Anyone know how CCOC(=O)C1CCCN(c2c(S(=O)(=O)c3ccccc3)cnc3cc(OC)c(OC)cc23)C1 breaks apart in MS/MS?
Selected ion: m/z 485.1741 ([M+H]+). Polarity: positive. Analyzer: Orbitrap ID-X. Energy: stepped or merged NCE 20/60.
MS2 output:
mz,intensity,formula
485.1737,100,C25H29N2O6S+
329.1496,10,C18H21N2O4+
315.1337,14,C17H19N2O4+
301.1186,12,C16H17N2O4+
271.1441,46,C16H19N2O2+
243.1125,43,C14H15N2O2+
202.0860,15,
189.0780,40,C11H11NO2+
